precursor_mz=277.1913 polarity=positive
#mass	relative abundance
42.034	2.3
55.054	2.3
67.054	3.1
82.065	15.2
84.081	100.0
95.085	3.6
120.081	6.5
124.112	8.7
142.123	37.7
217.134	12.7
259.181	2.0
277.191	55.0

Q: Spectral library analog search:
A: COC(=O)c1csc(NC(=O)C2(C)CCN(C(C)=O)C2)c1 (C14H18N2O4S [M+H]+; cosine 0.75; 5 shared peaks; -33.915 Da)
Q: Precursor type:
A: [M+H]+
Q: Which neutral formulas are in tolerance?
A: C16H24N2O2 (+0.9 ppm), C13H25FN2O3 (-3.2 ppm), C11H25ClN6 (+4.0 ppm); 4 CHNOPSFCl formulas within 5 ppm
Q: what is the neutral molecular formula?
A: C16H24N2O2
Q: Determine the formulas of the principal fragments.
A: 217.134 C13H17N2O+, 142.123 C8H16NO+, 124.112 C8H14N+, 84.081 C5H10N+, 82.065 C5H8N+
Q: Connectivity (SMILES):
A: Cc1ccccc1NC(=O)CN1CCCC1CC(C)O
Q: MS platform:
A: Orbitrap ID-X, MSn scans merged into one pseudo-MS2
Q: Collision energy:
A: NCE 20/30/40/60 merged
